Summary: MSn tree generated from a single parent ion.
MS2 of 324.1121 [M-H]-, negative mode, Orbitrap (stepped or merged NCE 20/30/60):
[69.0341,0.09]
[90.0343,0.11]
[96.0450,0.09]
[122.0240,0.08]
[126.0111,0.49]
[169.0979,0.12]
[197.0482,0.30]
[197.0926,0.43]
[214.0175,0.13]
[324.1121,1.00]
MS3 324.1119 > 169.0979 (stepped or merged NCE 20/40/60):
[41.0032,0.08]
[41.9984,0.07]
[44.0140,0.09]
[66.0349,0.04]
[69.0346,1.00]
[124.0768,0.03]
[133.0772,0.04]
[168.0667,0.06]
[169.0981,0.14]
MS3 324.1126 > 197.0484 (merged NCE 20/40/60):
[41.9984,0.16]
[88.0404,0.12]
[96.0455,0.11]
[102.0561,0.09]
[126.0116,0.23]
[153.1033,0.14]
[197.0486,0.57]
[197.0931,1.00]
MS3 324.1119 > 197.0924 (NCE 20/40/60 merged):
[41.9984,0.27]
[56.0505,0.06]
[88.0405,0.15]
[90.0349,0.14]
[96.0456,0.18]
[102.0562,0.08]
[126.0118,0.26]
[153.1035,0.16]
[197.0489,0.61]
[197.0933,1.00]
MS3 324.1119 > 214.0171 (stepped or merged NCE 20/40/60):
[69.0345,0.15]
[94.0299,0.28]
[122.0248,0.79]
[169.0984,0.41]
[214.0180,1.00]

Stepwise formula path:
C15H19ClN3O3- -(C7H6ClNO)-> C8H13N2O2-
C15H19ClN3O3- -(C6H9NO2)-> C9H10ClN2O-
C15H19ClN3O3- -(C6H6ClN)-> C9H13N2O3-
formula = C15H20ClN3O3
smiles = CC(C(=O)Nc1ccccc1Cl)N1CCC(O)(C(N)=O)CC1
name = 1-{1-[(2-chlorophenyl)carbamoyl]ethyl}-4-hydroxypiperidine-4-carboxamide
